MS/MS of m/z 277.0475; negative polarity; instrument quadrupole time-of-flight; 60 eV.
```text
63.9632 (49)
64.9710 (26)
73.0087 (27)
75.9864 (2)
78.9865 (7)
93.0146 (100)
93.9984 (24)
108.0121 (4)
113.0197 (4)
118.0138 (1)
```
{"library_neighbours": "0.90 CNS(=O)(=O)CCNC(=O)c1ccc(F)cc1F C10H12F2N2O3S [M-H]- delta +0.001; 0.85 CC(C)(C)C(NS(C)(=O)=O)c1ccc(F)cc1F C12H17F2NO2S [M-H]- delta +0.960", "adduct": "[M-H]-", "neutral_mass": "278.0537", "candidate_formulas": "C7H13F3N2O4S (-0.1 ppm), C6H16Cl2N4O4 (-0.3 ppm), C8H6F4N6O (+3.1 ppm), C10H12F2N2O3S (+4.0 ppm); 53 CHNOPSFCl formulas within 10 ppm", "formula": "C10H12F2N2O3S", "name": "2,5-difluoro-N-[2-(methylsulfamoyl)ethyl]benzamide", "smiles": "CNS(=O)(=O)CCNC(=O)c1cc(F)ccc1F"}
